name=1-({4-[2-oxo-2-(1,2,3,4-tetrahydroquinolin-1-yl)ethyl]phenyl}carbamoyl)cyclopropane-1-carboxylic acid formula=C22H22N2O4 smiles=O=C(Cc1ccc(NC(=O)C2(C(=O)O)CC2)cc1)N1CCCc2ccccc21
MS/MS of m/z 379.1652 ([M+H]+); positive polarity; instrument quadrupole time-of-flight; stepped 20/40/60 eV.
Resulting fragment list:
106.066; 100 = C7H8N+
113.024; 17 = C5H5O3+
132.045; 15 = C8H6NO+
134.097; 39 = C9H12N+
200.071; 28 = C12H10NO2+
267.150; 57 = C17H19N2O+
361.155; 15 = C22H21N2O3+
379.166; 60 = C22H23N2O4+
Ion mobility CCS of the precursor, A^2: 200.2
